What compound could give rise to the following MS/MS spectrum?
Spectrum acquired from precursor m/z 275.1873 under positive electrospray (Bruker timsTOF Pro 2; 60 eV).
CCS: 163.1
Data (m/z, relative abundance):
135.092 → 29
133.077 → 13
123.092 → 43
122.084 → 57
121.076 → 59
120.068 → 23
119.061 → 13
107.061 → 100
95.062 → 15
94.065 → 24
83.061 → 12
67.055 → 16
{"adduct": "[M+H]+", "neutral_mass": "274.1794", "precursor_ion": "C15H23N4O+", "fragments": "135.092 C8H11N2+, 123.092 C7H11N2+, 122.084 C7H10N2+, 121.076 C7H9N2+, 120.068 C7H8N2+, 107.061 C6H7N2+, 94.065 C6H8N+, 67.055 C5H7+", "formula": "C15H22N4O", "rdbe": "7", "groups": "secondary amine; nitrile; imidazole", "smiles": "Cn1ccnc1C1OCCC1CNCC1(C#N)CCC1"}
